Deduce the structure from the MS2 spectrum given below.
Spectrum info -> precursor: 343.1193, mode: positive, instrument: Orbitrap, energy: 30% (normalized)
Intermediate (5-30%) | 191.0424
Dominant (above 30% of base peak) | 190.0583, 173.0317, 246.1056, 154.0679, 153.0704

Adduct [M+Na]+ -> M = 343.1193 - 22.9892 = 320.1301 Da
Searched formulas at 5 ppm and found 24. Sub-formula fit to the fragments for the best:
C13H22FN2O4P -0.1 ppm, 60%
C12H18F2N4O4 +1.5 ppm, 89%
C15H20N4O2S -1.9 ppm, 92%
C13H14F2N8 -2.7 ppm, 68%
Fragments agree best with C15H20N4O2S, which has 8 rings plus double bonds and a -1.9 ppm error.
Given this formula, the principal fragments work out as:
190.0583 C7H9N3NaO2+, loss of C8H11NS
173.0317 C7H6N2NaO2+, loss of C8H14N2S
154.0679 C8H12NS+, loss of C7H8N3NaO2
Substructures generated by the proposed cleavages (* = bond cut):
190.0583 *NC(=O)c1nc(C)c(C)[nH]c1=O
173.0317 *C(=O)c1nc(C)c(C)[nH]c1=O
154.0679 *C(C)(C)c1nc(C)c(C)s1
Structure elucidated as c1(C)sc(C(C)(C)NC(=O)c2nc(C)c(C)[nH]c2=O)nc1C; its formula is C15H20N4O2S.
